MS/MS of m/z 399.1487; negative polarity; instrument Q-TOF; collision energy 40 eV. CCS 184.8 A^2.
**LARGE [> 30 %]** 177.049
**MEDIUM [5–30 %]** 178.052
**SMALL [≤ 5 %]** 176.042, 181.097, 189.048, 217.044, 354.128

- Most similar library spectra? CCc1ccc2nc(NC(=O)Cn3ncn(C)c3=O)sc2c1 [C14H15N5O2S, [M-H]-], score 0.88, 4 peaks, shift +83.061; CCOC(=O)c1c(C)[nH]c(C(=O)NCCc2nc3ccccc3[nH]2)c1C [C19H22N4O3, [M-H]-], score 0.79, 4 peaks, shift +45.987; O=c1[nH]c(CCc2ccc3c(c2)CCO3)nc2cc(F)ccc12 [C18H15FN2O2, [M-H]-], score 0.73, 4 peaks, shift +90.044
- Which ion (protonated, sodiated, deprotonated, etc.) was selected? [M-H]-
- Uncharged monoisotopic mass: 400.1569
- Elemental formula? C20H24N4O3S
- Annotated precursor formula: C20H23N4O3S-
- Assign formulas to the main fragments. 217.044 C11H9N2OS-, 177.049 C9H9N2S-, 176.042 C9H8N2S-
- What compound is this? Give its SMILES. Cc1nc(SCC(=O)N2CC(=O)NC(=O)C23CCCCC3)c(C#N)c(C)c1C
